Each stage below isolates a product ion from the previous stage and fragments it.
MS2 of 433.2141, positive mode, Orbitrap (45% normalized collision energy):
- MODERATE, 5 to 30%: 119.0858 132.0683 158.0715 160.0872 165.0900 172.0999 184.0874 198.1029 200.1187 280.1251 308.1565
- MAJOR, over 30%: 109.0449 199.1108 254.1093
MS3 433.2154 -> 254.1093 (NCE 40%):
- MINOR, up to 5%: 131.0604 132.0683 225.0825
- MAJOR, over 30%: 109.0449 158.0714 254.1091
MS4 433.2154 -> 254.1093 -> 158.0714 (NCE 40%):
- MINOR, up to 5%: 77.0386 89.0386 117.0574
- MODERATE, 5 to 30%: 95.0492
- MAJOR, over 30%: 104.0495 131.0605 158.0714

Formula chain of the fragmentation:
C24H26FN6O+ -(C9H13N3O)-> C15H13FN3+ -(C6H5F)-> C9H8N3+
Q: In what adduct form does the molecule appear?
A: [M+H]+
Q: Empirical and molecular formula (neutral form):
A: C24H25FN6O
Q: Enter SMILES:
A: CN(c1nccc(=O)[nH]1)C1CCN(c2nc3ccccc3n2Cc2ccc(F)cc2)CC1
Q: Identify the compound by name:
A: Mizolastine
